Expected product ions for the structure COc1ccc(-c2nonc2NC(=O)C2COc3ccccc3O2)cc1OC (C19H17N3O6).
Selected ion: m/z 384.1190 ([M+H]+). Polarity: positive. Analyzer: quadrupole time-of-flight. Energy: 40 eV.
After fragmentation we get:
246.099 14
231.077 25
215.081 3
205.061 4 C10H9N2O3+
204.079 5 C10H10N3O2+
203.082 11
193.073 6
192.066 7
191.082 3
178.050 2 C9H8NO3+
177.066 6 C9H9N2O2+
175.063 5
165.055 100 C9H9O3+
163.063 34 C9H9NO2+
148.040 6 C8H6NO2+
138.067 3
137.060 4 C8H9O2+
135.044 23 C8H7O2+
107.049 6 C7H7O+
77.038 2 C6H5+
Ion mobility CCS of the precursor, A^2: 182.7
